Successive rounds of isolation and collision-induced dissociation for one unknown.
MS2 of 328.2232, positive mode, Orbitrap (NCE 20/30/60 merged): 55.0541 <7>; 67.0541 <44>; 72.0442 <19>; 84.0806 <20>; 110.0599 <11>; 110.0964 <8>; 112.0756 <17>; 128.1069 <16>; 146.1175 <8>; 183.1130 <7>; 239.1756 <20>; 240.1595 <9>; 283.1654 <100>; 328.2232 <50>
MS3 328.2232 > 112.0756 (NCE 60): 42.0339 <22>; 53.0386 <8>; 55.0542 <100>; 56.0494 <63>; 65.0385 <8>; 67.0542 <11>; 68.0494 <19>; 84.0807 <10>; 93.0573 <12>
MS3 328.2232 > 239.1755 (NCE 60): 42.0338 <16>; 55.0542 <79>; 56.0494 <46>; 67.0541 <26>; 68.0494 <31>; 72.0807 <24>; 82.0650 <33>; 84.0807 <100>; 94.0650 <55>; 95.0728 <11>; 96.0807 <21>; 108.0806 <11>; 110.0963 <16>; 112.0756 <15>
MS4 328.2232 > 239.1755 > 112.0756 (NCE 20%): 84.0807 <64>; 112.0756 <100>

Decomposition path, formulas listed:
C16H30N3O4+ -(C10H20N2O3)-> C6H10NO+
C16H30N3O4+ -(C3H7NO2)-> C13H23N2O2+ -(C7H13NO)-> C6H10NO+
In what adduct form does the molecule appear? [M+H]+
Neutral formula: C16H29N3O4
Top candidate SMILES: CN(C)C(=O)N1CCC(C(=O)N2CC(CO)OC(C)(C)C2)CC1
